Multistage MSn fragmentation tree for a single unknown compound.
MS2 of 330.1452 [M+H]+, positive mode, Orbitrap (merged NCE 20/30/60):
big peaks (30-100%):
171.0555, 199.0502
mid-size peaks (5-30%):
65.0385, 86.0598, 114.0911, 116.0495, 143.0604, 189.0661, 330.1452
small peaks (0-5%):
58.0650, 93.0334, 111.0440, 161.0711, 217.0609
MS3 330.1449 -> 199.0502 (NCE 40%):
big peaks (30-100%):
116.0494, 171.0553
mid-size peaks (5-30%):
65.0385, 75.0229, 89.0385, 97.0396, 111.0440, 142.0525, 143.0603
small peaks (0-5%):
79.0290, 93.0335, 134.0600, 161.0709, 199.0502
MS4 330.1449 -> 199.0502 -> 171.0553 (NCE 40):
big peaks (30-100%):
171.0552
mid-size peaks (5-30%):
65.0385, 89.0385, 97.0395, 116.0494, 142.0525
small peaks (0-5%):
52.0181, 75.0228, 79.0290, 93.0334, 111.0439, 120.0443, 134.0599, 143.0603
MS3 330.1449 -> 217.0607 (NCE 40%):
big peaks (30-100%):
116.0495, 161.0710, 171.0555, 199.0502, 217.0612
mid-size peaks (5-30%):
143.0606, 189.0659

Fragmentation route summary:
C17H20N3O4+ -(C6H13NO2)-> C11H7N2O2+ -(CO)-> C10H7N2O+
Proposed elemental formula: C17H19N3O4. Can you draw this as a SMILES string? O=C(c1cccc(Oc2cnccn2)c1)N1CCOCC1CCO.
